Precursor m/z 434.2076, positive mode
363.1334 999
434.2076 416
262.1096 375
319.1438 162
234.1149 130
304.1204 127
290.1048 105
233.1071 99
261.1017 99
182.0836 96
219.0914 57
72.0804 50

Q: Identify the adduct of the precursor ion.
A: [M+H]+
Q: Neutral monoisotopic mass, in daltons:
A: 433.2002
Q: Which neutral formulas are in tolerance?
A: C15H31ClF3N7S (+0.2 ppm), C25H27N3O4 (+0.4 ppm), C17H28F5N3O4 (+0.8 ppm), C15H33FN3O8P (+3.2 ppm), C20H36ClN3OS2 (+3.4 ppm); 66 CHNOPSFCl formulas within 5 ppm
Q: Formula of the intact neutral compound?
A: C25H27N3O4
Q: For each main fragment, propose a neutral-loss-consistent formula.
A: 363.1334 C21H19N2O4+, 319.1438 C20H19N2O2+, 304.1204 C19H16N2O2+, 290.1048 C18H14N2O2+, 262.1096 C17H14N2O+, 261.1017 C17H13N2O+, 234.1149 C16H14N2+, 233.1071 C16H13N2+
Q: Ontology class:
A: Alkaloids and derivatives / Camptothecins
Q: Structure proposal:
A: CCC1(O)C(=O)OCc2c1cc1n(c2=O)Cc2c-1nc1ccccc1c2CCNC(C)C
Q: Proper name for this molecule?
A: Belotecan
Q: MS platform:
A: Orbitrap ID-X, MSn scans merged into one pseudo-MS2
Q: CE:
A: NCE 20/30/40/60 merged
